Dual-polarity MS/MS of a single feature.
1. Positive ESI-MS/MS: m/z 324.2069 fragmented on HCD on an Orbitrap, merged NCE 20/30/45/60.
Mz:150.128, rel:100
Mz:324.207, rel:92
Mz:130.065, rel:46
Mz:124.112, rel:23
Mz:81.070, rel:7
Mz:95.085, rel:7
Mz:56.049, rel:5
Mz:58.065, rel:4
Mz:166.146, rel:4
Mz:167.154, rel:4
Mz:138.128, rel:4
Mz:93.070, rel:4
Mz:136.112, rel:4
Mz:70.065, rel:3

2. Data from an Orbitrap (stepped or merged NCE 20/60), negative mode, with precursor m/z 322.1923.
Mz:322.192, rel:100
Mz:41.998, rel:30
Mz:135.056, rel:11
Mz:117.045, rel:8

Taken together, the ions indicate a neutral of 323.1996 from 324.2069 as [M+H]+; 323.1996 from 322.1923 as [M-H]-.
formula	C20H25N3O
fragments	from the [M-H]- precursor, 41.998 CNO-
smiles	N1(C(=O)Cc2c[nH]c3ccccc23)CC(N2CC3CCCC3C2)C1
name	2-(1H-indol-3-yl)-1-(3-{octahydrocyclopenta[c]pyrrol-2-yl}azetidin-1-yl)ethan-1-one
